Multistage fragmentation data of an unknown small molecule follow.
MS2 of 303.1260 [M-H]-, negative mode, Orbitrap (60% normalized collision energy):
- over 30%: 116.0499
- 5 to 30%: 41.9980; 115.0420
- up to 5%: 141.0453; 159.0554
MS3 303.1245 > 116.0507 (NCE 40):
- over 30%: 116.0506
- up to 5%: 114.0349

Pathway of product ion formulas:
C18H15N4O- -(C10H9N3O)-> C8H6N-
Question: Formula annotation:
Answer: C18H16N4O
Question: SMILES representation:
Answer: Cn1cnc2cc(CNC(=O)c3ccc4cc[nH]c4c3)ccc21
Question: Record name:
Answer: N-[(1-METHYL-1H-1,3-BENZODIAZOL-5-YL)METHYL]-1H-INDOLE-6-CARBOXAMIDE
